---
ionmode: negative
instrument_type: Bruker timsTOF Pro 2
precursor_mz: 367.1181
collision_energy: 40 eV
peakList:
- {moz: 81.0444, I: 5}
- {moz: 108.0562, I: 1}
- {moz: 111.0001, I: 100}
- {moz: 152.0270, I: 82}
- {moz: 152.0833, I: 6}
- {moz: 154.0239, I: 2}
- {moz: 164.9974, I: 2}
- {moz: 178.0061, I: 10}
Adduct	[M+HCOO]-
Formula	C15H19ClN4O2
Fragments	178.0061 C9H5ClNO-; 152.0833 C7H10N3O-; 152.0270 C8H7ClN-; 111.0001 C6H4Cl-; 81.0444 C4H5N2-
Groups	methoxy; urea; benzene ring; pyrazole; aryl chloride
Smiles	COCC(NC(=O)NCc1ccnn1C)c1ccc(Cl)cc1
